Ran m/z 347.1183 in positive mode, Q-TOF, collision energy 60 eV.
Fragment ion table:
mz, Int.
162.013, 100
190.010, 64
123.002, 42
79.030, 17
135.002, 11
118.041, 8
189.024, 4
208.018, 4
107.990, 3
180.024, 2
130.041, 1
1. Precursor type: [M+H]+
2. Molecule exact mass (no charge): 346.1100
3. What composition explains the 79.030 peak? C4H3N2+
4. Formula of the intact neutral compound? C16H18N4O3S
5. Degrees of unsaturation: 10
6. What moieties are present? carboxylic acid; amide; piperidine; thiazole; pyrimidine
7. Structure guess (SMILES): O=C(O)CCC1CCCCN1C(=O)c1csc(-c2ncccn2)n1
